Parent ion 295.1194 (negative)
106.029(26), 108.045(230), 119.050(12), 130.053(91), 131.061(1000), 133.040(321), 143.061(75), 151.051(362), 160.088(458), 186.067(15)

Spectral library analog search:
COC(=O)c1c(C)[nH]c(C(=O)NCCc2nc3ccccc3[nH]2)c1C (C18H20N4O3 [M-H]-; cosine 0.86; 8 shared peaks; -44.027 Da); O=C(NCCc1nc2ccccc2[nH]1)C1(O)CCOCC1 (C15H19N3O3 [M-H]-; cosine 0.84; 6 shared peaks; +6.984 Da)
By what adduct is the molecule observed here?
[M-H]-
Predicted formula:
C16H16N4O2
Detected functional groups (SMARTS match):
amide, benzene ring, pyridine, imidazole
Canonical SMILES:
Cc1ccc(C(=O)NCCc2nc3ccccc3[nH]2)c(=O)[nH]1
What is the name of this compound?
N-[2-(1H-1,3-benzodiazol-2-yl)ethyl]-6-methyl-2-oxo-1,2-dihydropyridine-3-carboxamide
MS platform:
Bruker timsTOF Pro 2
Which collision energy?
40 eV
Collision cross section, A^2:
181.3
